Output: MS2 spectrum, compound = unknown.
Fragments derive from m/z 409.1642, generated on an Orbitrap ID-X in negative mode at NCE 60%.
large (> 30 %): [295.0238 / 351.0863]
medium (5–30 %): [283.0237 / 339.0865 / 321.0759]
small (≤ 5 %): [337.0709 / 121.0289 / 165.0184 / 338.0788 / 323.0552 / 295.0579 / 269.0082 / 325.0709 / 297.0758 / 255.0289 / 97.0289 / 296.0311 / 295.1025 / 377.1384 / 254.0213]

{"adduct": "[M-H]-", "formula": "C24H26O6", "smiles": "COc1c(O)cc2oc3cc(O)c4c(c3c(=O)c2c1CC=C(C)C)OC(C)(C)CC4", "name": "1-Isomangostin"}
